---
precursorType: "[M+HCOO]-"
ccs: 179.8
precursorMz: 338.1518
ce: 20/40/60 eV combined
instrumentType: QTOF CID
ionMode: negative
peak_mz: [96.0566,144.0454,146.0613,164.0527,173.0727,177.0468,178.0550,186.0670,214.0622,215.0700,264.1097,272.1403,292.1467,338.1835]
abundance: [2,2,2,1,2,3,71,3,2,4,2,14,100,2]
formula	C15H20FN3O2
smiles	CCC(C)NC(=O)CNc1cc2c(cc1F)NC(=O)CC2
